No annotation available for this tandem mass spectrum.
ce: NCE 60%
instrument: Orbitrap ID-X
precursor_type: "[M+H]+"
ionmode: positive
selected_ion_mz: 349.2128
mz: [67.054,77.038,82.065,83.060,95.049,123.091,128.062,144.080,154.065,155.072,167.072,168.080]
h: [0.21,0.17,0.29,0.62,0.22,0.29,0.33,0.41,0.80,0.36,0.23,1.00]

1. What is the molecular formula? C20H24N6
2. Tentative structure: Cn1ccnc1C1CCN(Cc2nnn(-c3ccccc3)c2C2CC2)C1
